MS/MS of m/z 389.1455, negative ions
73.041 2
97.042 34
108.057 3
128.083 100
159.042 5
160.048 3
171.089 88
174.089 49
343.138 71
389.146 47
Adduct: [M+HCOO]-
Neutral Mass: 344.1460
Formula: C15H19F3N4O2
Precursor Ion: C16H20F3N4O4-
Fragments: 343.138 C15H18F3N4O2-, 171.089 C6H11N4O2-, 159.042 C8H6F3-, 128.083 C5H10N3O-
Smiles: CNC(=O)NC1CN(C(=O)NCCc2ccc(C(F)(F)F)cc2)C1
Instrument: Bruker timsTOF Pro 2
Collision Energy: stepped 20/40/60 eV
Ccs: 189.6
